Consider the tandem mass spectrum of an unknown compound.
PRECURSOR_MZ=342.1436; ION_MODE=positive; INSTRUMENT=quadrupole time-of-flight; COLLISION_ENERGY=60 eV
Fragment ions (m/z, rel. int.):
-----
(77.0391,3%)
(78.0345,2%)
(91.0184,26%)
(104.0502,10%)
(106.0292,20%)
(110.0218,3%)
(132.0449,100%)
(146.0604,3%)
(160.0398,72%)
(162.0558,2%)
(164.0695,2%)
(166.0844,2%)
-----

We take [M+H]+, so the intact neutral weighs 342.1436 - 1.0073 = 341.1363 Da.
Taking C16H18F3N3O2 from the 54 candidates at 10 ppm (+3.6 ppm error, RDBE 8).
Interpretation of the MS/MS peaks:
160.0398 C9H6NO2+, loss of C7H13F3N2
132.0449 C8H6NO+, loss of C8H13F3N2O
106.0292 C6H4NO+, loss of C10H15F3N2O
Parts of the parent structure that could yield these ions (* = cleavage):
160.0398 *C(=O)c1cccc2oc(C)nc12
132.0449 *c1cccc2oc(C)nc12
Taken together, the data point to C1CN(CC(F)(F)F)CC1CNC(=O)c1cccc2oc(C)nc12 (C16H18F3N3O2).
